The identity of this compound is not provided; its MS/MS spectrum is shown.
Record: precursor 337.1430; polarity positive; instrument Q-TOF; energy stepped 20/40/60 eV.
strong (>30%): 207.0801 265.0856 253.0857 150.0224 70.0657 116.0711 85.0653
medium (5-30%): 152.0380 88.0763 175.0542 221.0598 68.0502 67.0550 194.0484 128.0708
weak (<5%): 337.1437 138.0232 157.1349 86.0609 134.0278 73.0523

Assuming [M+H]+, what neutral mass results? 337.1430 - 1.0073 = 336.1357 Da.
Of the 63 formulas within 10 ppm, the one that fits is C13H24N2O6S (+0.6 ppm, RDBE 3).
What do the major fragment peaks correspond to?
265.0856 C9H17N2O5S+, loss of C4H8O
253.0857 C8H17N2O5S+, loss of C5H8O
207.0801 C7H15N2O3S+, loss of C6H10O3
152.0380 C4H10NO3S+, loss of C9H15NO3
150.0224 C4H8NO3S+, loss of C9H17NO3
116.0711 C5H10NO2+, loss of C8H15NO4S
88.0763 C4H10NO+, loss of C9H15NO5S
85.0653 C5H9O+, loss of C8H16N2O5S
70.0657 C4H8N+, loss of C9H17NO6S; pyrrolinium (proline/pyrrolidine immonium)
Everything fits 1-[(2-methoxyethyl)(oxan-4-yl)sulfamoyl]pyrrolidine-2-carboxylic acid, C13H24N2O6S, SMILES COCCN(C1CCOCC1)S(=O)(=O)N1CCCC1C(=O)O.
